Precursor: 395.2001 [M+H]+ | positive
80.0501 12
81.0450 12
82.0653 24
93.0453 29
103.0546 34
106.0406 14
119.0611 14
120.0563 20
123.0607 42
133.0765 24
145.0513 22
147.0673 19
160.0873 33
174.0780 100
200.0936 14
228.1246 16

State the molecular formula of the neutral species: C21H23FN6O
Write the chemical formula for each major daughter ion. 160.0873 C9H10N3+; 133.0765 C8H9N2+; 123.0607 C8H8F+; 103.0546 C8H7+; 82.0653 C5H8N+
Structural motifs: amide; benzene ring; piperidine; pyrazole; aryl fluoride
Give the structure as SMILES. Fc1ccccc1CCNC(=O)C1CCN(c2cncc(-n3cccn3)n2)CC1
MS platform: Bruker timsTOF Pro 2
Energy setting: 60 eV
CCS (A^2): 191.6
